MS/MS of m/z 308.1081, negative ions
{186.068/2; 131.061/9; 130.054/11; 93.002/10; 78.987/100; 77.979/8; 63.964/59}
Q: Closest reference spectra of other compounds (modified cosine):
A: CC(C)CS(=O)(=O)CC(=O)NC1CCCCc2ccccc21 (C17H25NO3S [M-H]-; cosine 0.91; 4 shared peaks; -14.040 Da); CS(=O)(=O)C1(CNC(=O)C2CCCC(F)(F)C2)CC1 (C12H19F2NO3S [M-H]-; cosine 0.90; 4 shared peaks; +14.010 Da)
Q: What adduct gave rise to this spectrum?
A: [M-H]-
Q: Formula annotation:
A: C14H19N3O3S
Q: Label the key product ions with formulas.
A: 131.061 C8H7N2-, 130.054 C8H6N2-, 93.002 C2H5O2S-, 78.987 CH3O2S-, 77.979 CH2O2S-, 63.964 O2S-
Q: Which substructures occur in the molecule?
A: sulfone, benzene ring
Q: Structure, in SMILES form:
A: Cc1ccc(-c2noc(NC(C)CCS(C)(=O)=O)n2)cc1
Q: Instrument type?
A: Bruker timsTOF Pro 2
Q: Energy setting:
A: 60 eV
Q: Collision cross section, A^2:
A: 176.6
